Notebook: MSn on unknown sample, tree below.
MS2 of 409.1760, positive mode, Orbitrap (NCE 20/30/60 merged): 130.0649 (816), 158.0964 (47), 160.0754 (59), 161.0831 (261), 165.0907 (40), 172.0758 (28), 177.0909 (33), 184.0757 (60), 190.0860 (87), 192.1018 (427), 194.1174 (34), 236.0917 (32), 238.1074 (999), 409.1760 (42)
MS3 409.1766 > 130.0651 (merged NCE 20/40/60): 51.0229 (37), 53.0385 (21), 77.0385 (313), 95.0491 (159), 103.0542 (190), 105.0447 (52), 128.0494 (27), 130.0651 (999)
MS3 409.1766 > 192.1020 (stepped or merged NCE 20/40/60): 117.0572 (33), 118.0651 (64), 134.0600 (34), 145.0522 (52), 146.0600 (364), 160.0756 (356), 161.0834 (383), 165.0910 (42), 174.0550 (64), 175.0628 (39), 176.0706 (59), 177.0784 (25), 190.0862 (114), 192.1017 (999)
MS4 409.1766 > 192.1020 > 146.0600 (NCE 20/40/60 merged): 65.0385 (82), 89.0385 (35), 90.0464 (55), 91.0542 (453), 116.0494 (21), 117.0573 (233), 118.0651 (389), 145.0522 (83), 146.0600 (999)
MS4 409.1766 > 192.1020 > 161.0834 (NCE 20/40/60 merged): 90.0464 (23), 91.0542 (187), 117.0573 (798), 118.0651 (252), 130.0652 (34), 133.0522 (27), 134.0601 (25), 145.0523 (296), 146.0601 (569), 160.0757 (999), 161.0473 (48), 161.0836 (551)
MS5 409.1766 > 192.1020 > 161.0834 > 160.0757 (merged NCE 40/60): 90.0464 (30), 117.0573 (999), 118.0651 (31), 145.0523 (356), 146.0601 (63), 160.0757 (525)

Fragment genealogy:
C23H25N2O5+ -(C14H17NO5)-> C9H8N+
C23H25N2O5+ -(C12H11NO3)-> C11H14NO2+ -(C2H6O)-> C9H8NO+
C23H25N2O5+ -(C12H11NO3)-> C11H14NO2+ -(CH3O)-> C10H11NO+ -(H)-> C10H10NO+
adduct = [M+H]+
formula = C23H24N2O5
smiles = C(Cc1c[nH]c2ccccc12)C(=O)N1Cc2cc(OC)c(OC)cc2CC1C(=O)O
